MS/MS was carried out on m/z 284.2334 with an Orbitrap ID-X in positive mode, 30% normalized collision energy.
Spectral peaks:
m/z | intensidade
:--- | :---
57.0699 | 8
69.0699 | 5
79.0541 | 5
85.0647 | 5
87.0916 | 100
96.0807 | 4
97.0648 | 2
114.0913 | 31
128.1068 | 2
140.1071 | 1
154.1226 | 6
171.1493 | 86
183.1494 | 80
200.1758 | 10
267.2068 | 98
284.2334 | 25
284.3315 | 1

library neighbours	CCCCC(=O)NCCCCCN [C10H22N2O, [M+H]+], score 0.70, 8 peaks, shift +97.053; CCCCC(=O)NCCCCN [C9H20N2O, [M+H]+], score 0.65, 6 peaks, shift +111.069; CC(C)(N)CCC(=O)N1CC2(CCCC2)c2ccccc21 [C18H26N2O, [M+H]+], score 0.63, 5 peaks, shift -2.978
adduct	[M+H]+
neutral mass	283.2260
candidate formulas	C15H29N3O2 (+0.5 ppm)
formula	C15H29N3O2
diagnostic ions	57.0699 = butyl cation
smiles	C1CN(C(=O)CC(C)C)CCN1C(=O)CCCCCN
